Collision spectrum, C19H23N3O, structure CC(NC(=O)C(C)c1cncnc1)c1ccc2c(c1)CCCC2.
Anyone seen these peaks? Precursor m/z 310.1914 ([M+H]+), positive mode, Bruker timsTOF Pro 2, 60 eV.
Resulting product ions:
80.0501 : 40 <C5H6N+>, 91.0548 : 306 <C7H7+>, 107.0608 : 168 <C6H7N2+>, 108.0682 : 75 <C6H8N2+>, 115.0546 : 311 <C9H7+>, 117.0702 : 1000 <C9H9+>, 119.0855 : 23 <C9H11+>, 129.0703 : 111 <C10H9+>, 130.0778 : 77 <C10H10+>, 131.0857 : 191 <C10H11+>, 159.1174 : 71 <C12H15+>
Ion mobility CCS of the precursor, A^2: 183.2
